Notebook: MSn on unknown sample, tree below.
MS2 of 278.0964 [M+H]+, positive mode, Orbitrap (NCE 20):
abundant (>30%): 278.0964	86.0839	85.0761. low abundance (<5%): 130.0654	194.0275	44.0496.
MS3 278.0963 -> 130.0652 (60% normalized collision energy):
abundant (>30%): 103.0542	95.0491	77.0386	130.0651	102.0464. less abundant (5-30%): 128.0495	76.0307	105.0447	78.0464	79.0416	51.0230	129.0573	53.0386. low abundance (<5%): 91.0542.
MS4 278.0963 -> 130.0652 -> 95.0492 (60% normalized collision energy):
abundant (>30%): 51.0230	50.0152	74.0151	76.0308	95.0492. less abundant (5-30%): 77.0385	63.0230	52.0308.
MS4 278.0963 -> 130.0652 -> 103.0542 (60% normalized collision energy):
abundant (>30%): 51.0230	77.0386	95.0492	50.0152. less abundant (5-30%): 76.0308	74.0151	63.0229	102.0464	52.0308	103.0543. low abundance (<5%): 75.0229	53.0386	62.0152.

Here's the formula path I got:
C13H16N3O2S+ -(C4H8N2O2S)-> C9H8N+ -(CHN)-> C8H7+
1. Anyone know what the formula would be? C13H15N3O2S
2. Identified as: C-1
3. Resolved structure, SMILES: O=S(=O)(c1cccc2cnccc12)N1CCNCC1
